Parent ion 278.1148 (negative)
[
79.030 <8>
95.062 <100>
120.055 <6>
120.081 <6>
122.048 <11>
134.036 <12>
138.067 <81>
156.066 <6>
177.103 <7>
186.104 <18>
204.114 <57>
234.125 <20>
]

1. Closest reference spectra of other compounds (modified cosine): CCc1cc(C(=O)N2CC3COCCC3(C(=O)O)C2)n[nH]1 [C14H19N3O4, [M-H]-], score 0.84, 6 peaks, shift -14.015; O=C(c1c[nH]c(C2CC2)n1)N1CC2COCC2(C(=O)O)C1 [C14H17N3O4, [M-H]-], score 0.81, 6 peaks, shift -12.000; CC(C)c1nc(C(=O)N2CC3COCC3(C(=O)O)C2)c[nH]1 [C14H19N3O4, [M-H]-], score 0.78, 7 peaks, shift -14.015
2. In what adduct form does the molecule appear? [M-H]-
3. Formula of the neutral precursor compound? C13H17N3O4
4. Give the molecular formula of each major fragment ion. 234.125 C12H16N3O2-; 204.114 C11H14N3O-; 186.104 C11H12N3-; 138.067 C6H8N3O-; 95.062 C5H7N2-
5. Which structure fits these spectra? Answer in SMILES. Cc1n[nH]c(C(=O)N2CC3COCC3(C(=O)O)C2)c1C
6. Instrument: Bruker timsTOF Pro 2
7. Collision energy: 40 eV
8. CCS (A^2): 165.0
